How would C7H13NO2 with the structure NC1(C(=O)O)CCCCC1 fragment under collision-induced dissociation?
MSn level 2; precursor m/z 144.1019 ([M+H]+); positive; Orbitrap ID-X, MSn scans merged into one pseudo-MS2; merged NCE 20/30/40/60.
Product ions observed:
# major (> 30 %)
98.0964 [C6H12N+]
# moderate (5–30 %)
56.0494 [C3H6N+]; 79.0540 [C6H7+]; 81.0698 [C6H9+]; 144.1016 [C7H14NO2+]
# minor (≤ 5 %)
53.0384 [C4H5+]; 55.0541 [C4H7+]
